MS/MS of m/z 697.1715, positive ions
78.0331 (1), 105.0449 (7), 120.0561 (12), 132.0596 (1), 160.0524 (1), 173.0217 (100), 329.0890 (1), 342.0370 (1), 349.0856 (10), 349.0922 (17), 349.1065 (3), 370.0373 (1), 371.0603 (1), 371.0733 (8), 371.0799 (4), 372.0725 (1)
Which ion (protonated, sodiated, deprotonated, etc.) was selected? [2M+H]+. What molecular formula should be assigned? C16H11F3N4O2. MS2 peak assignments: 120.0561 C6H6N3+. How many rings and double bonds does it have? 12. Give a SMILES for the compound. O=C(NCc1nc(-c2ccccn2)no1)c1ccc(C(F)(F)F)cc1. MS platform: Bruker timsTOF Pro 2. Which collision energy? 60 eV. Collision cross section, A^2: 238.5.
